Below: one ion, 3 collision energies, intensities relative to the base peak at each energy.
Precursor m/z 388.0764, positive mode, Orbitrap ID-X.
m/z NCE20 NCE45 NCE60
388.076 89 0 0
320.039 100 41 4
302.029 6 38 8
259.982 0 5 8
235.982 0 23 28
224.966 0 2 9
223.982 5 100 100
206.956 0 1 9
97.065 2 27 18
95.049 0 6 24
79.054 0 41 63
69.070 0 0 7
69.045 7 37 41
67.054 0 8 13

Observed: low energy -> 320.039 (C14H15BrN3O+) base peak; high energy -> 223.982 (C8H7BrN3+) base peak.
{"adduct": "[M+H]+", "fragments": "320.039 C14H15BrN3O+, 302.029 C14H13BrN3+, 235.982 C9H7BrN3+, 223.982 C8H7BrN3+, 97.065 C6H9O+, 95.049 C6H7O+, 79.054 C6H7+, 69.045 C3H5N2+", "formula": "C17H18BrN5O", "smiles": "OC1CC(Cn2ccnc2)CC1Nc1nccc2c(Br)cncc12"}
